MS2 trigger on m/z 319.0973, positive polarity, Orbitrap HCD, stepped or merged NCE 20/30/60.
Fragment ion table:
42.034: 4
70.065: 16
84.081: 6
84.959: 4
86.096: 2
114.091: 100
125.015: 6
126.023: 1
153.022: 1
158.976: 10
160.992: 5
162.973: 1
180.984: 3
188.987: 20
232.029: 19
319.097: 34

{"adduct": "[M+H]+", "formula": "C14H20Cl2N2O2", "precursor_ion": "C14H21Cl2N2O2+", "neutral_losses": "C4H9NO (morpholine) to 232.029", "rdbe": "5", "groups": "methoxy; secondary amine; tertiary amine; benzene ring; morpholine; aryl chloride", "smiles": "COc1c(Cl)cc(Cl)cc1CNCCN1CCOCC1"}
